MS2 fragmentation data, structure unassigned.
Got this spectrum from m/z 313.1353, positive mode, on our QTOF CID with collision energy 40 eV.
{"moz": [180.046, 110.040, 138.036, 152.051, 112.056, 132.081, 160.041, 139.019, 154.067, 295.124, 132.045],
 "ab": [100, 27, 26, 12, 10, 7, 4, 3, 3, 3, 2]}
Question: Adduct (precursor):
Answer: [M+H]+
Question: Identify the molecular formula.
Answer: C18H17FN2O2
Question: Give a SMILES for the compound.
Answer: CC(=O)Nc1cc(C(=O)Nc2ccc3c(c2)CCC3)ccc1F
